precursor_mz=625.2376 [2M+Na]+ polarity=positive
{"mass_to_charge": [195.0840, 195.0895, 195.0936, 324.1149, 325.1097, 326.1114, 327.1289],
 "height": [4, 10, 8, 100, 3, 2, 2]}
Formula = C16H19N3OS
Precursor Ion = C32H38N6NaO2S2+
Fragments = 324.1149 C16H19N3NaOS+, 195.0895 C11H12N2Na+
Smiles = Cc1cc(C)cc(-n2ccnc2SCC(=O)NC2CC2)c1
Instrument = Bruker timsTOF Pro 2
Collision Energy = stepped 20/40/60 eV
Ccs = 263.1
